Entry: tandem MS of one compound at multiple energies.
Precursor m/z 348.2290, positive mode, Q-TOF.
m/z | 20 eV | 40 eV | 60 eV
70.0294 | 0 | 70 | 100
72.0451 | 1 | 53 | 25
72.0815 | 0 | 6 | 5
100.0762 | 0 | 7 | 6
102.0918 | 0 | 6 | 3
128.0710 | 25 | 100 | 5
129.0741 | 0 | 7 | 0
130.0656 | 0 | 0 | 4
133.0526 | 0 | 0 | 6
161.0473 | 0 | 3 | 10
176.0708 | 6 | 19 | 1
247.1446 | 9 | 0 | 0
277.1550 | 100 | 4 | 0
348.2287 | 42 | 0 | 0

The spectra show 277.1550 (C15H21N2O3+) as the strongest signal at low energy, with 70.0294 (C3H4NO+) taking its place at high energy.
- Precursor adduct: [M+H]+
- Major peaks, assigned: 277.1550 C15H21N2O3+, 176.0708 C10H10NO2+, 128.0710 C6H10NO2+, 72.0451 C3H6NO+, 70.0294 C3H4NO+
- Which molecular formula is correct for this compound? C19H29N3O3
- Write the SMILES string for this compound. COc1ccccc1C(CNC(=O)N1CCOCC1C)N1CCCC1
